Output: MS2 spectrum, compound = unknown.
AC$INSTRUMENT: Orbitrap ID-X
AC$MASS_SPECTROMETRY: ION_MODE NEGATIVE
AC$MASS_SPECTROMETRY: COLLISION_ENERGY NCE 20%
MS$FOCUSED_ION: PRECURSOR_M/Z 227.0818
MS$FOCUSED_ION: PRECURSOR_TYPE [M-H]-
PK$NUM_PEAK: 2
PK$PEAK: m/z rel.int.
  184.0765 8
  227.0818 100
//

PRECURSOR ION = C13H11N2O2-
NEUTRAL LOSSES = CHNO (isocyanic acid) to 184.0765
FORMULA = C13H12N2O2
NP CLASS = Alkaloids; Nicotinic acid alkaloids; Pyridine alkaloids
SMILES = C(c1ccccc1)c1cc(=O)c(C(N)=O)c[nH]1
NAME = Aspernigrin A
